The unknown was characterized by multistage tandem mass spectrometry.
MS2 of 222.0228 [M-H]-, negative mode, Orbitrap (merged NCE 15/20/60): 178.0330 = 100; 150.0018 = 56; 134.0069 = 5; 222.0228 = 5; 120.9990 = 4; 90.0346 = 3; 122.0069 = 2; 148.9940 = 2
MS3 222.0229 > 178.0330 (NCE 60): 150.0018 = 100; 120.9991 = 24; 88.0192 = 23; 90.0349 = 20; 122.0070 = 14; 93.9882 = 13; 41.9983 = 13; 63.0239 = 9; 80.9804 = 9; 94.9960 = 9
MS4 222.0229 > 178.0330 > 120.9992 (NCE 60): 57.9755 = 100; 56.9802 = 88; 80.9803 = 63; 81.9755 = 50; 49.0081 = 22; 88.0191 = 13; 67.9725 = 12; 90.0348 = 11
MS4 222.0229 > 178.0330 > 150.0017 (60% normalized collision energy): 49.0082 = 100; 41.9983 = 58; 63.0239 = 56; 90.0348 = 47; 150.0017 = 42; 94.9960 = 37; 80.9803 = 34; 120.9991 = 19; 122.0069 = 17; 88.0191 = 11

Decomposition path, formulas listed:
C10H8NO3S- -(CO2)-> C9H8NOS- -(C3H5O)-> C6H3NS-
C10H8NO3S- -(CO2)-> C9H8NOS- -(C2H4)-> C7H4NOS-
Formula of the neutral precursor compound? C10H9NO3S
Structure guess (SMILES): CCOc1ccnc2sc(C(=O)O)cc12
